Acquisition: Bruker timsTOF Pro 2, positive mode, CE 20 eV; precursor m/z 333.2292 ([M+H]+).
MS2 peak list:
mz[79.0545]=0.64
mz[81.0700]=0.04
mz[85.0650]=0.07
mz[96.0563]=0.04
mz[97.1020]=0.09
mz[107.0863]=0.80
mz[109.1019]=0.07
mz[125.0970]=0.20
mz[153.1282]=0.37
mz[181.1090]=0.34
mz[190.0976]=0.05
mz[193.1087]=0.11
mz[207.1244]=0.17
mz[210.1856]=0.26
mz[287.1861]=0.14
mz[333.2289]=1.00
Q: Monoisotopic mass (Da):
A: 332.2212
Q: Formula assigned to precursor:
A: C18H29N4O2+
Q: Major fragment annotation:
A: 153.1282 C10H17O+; 107.0863 C8H11+; 79.0545 C6H7+
Q: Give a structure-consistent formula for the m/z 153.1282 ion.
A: C10H17O+
Q: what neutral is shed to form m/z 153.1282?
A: C8H12N4O
Q: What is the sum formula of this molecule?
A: C18H28N4O2
Q: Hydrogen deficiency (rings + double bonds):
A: 7
Q: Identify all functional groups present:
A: amide, aniline nitrogen
Q: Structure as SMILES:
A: O(CC)C1CC(N(CCC)C(=O)c2nccnc2N)C12CCCC2
